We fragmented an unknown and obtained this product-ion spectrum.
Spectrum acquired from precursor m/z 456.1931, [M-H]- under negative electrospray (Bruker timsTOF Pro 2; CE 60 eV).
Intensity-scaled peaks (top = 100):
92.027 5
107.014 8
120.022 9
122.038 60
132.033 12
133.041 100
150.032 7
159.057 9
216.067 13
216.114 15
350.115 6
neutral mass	457.2002
precursor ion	C27H26N3O4-
fragments	216.114 C12H14N3O-; 133.041 C7H5N2O-; 132.033 C7H4N2O-
formula	C27H27N3O4
rdbe	16
groups	amide, methoxy, benzene ring, piperidine, imidazole
smiles	COc1cc(C(=O)N2CCC(n3c(=O)[nH]c4ccccc43)CC2)ccc1OCc1ccccc1
name	1-{1-[4-(benzyloxy)-3-methoxybenzoyl]piperidin-4-yl}-2,3-dihydro-1H-1,3-benzodiazol-2-one
